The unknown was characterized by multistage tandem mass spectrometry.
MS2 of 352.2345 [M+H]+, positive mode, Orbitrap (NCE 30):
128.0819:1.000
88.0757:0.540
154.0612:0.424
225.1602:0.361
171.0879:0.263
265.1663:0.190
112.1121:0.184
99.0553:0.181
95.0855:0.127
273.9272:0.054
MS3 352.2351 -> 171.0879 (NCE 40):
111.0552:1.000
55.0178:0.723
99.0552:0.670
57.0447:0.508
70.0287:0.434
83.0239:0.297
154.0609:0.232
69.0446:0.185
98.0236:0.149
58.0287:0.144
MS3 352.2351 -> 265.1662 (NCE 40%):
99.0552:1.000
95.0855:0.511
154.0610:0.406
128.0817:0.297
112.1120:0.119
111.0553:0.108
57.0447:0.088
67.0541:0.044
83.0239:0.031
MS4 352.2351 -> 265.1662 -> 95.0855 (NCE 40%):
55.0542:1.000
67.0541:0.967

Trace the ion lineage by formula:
C17H30N5O3+ -(C11H19NO)-> C6H11N4O2+
C17H30N5O3+ -(C4H9NO)-> C13H21N4O2+ -(C6H10N4O2)-> C7H11+
Formula: C17H29N5O3
Smiles: Cc1noc(CCNC(=O)NCC2(N3CCOCC3)CCCCC2)n1
